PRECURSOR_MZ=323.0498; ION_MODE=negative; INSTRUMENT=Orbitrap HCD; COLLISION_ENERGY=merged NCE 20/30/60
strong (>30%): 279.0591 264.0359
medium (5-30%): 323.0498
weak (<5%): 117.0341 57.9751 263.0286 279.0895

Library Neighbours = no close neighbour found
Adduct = [M-H]-
Neutral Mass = 324.0569
Formula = C17H12N2O3S
Precursor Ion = C17H11N2O3S-
Fragments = 279.0591 C16H11N2OS-, 264.0359 C15H8N2OS-
Smiles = COc1ccc2c(c1)sc1nc(O)c(-c3ccccc3)c(=O)n12
